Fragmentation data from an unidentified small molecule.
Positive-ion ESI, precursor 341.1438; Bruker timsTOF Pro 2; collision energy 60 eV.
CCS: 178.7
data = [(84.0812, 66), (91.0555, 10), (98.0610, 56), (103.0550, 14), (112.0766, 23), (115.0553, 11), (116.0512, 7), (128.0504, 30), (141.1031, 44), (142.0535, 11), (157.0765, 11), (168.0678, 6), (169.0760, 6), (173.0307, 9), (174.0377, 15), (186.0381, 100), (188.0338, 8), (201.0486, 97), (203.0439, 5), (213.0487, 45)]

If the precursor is [M+H]+, then M = 341.1438 - 1.0073 = 340.1365 Da.
Of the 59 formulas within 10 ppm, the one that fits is C18H20N4OS (+2.2 ppm, RDBE 11).
Given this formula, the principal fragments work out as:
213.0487 C12H9N2S+, loss of C6H12N2O
201.0486 C11H9N2S+, loss of C7H12N2O
141.1031 C7H13N2O+, loss of C11H8N2S
112.0766 C6H10NO+, loss of C12H11N3S
98.0610 C5H8NO+, loss of C13H13N3S
84.0812 C5H10N+, loss of C13H11N3OS; tetrahydropyridinium (piperidine type)
Bond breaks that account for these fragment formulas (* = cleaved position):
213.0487 *Cc1c(-c2ccccc2)nc2sccn12
201.0486 *c1c(-c2ccccc2)nc2sccn12
141.1031 *CN1CCCC(C(N)=O)C1
84.0812 *C1CCCN(*)C1
The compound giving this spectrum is 1-({6-phenylimidazo[2,1-b][1,3]thiazol-5-yl}methyl)piperidine-3-carboxamide, C18H20N4OS, SMILES c1cccc(-c2nc3sccn3c2CN2CCCC(C(N)=O)C2)c1.
